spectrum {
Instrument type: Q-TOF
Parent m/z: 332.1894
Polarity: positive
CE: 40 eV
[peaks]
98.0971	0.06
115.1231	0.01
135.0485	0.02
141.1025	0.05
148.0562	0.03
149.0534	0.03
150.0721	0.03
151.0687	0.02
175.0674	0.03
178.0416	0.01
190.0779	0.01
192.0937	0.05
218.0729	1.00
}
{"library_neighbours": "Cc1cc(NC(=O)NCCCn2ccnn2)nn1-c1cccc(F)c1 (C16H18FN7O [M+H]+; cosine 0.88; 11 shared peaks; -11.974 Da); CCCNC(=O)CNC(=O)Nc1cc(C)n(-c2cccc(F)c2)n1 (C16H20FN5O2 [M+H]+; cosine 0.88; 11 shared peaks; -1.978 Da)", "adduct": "[M+H]+", "neutral_mass": "331.1808", "formula": "C17H22FN5O", "precursor_ion": "C17H23FN5O+", "fragments": "218.0729 C11H9FN3O+, 141.1025 C7H13N2O+, 98.0971 C6H12N+", "groups": "tertiary amine; urea; benzene ring; piperidine; pyrazole; aryl fluoride", "smiles": "Cc1cc(NC(=O)NC2CCN(C)CC2)nn1-c1cccc(F)c1"}
